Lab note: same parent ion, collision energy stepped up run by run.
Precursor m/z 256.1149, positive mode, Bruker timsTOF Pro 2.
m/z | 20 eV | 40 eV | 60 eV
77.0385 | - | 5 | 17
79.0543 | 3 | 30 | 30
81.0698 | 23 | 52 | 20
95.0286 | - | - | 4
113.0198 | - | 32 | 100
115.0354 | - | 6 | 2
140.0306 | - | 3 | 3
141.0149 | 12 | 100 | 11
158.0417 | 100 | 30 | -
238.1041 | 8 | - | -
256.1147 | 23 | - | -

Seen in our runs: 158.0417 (C7H6F2NO+) tops the low-energy scan, 113.0198 (C6H3F2+) tops the high-energy scan.
{"adduct": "[M+H]+", "fragments": "158.0417 C7H6F2NO+, 141.0149 C7H3F2O+, 113.0198 C6H3F2+, 81.0698 C6H9+, 79.0543 C6H7+, 77.0385 C6H5+", "formula": "C13H15F2NO2", "smiles": "O=C(NC1CCC(O)CC1)c1cc(F)cc(F)c1"}
